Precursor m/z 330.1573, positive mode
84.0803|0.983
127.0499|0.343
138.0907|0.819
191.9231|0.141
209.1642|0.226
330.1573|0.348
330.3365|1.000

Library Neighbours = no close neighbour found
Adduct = [M+Na]+
Candidate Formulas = C9H19F2N9O (+0.1 ppm), C19H21N3O (-1.2 ppm), C16H22FN3O2 (-5.0 ppm); 8 CHNOPSFCl formulas within 5 ppm
Formula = C19H21N3O
Instrument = Orbitrap ID-X
Collision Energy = 30% (normalized)
